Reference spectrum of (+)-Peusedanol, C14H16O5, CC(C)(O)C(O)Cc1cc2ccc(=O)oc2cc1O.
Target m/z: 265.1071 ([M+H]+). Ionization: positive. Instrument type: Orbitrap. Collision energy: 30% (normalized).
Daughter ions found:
mz:247.0965, I:100
mz:229.0860, I:25
mz:175.0390, I:20
mz:265.1071, I:9
mz:176.0469, I:6
